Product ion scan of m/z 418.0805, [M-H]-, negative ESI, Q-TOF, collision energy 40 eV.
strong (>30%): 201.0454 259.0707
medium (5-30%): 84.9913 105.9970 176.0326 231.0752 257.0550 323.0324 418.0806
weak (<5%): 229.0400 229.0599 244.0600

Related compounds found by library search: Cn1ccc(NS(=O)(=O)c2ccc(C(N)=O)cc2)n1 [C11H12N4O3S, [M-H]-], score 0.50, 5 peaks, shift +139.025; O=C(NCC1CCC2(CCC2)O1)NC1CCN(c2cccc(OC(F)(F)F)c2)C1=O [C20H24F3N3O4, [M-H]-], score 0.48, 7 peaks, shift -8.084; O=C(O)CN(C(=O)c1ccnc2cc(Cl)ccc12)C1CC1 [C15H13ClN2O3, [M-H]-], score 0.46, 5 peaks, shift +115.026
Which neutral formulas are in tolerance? C15H16F3N5O4S (+0.6 ppm), C13H18F5N5OS2 (+1.2 ppm), C12H18Cl2F3N7O2 (+6.4 ppm), C11H22ClF4N3O5S (-6.5 ppm); 235 CHNOPSFCl formulas within 10 ppm
Proposed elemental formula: C15H16F3N5O4S
What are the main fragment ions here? 231.0752 C10H10F3N2O-, 201.0454 C6H9N4O2S-, 176.0326 C7H5F3NO-
Functional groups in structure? lactam, sulfonamide, benzene ring, trifluoromethyl
Assigned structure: CCn1nncc1S(=O)(=O)NC1CCN(c2cccc(OC(F)(F)F)c2)C1=O
